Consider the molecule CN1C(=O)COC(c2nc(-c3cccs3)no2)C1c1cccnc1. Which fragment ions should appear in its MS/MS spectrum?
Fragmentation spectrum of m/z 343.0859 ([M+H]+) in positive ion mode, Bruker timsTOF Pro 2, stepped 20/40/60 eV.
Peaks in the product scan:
92.0501 675
106.0661 54
118.0530 140
120.0449 116
121.0768 56
125.0171 63
133.0769 839
135.0925 327
161.0723 31
163.0871 60
191.0820 999
343.0865 743
